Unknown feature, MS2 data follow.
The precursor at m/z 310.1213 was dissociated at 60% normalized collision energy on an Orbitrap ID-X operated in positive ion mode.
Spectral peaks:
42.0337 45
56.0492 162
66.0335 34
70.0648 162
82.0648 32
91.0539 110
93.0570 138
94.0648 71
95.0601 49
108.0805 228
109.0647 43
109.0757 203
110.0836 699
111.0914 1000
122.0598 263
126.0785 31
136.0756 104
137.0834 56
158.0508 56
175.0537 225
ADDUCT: [M+H]+
FORMULA: C14H19N3O3S
SMILES: Cc1nn(C)c(C)c1S(=O)(=O)Nc1cc(CC)ccc1O
